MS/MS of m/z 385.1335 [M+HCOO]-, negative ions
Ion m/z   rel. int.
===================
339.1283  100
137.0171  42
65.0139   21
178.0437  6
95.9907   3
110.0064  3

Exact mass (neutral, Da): 340.1358. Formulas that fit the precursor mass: C17H22ClFN2O2 (-0.3 ppm), C18H20N4OS (-1.4 ppm), C12H23Cl2FN6 (+2.3 ppm), C9H20F4N4O5 (-5.0 ppm); 29 CHNOPSFCl formulas within 5 ppm. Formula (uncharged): C18H20N4OS. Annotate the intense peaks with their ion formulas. 178.0437 C8H8N3S-; 95.9907 C4H2NS-; 65.0139 C3HN2-. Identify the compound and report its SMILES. Cc1nc(C)c(-c2cc(C(=O)NCCCc3ccccc3)n[nH]2)s1. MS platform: Orbitrap ID-X. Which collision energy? NCE 15/20/60 merged.
